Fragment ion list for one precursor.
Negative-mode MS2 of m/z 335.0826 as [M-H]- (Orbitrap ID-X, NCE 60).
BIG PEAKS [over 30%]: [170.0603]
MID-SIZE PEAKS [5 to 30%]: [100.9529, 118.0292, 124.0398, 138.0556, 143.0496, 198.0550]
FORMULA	C19H13FN2O3
SMILES	N(C(=O)c1cc2c(=O)oc3ccccc3c2n1C)c1ccccc1F
NAME	N-(2-FLUOROPHENYL)-1-METHYL-4-OXO-1H,4H-CHROMENO[4,3-B]PYRROLE-2-CARBOXAMIDE
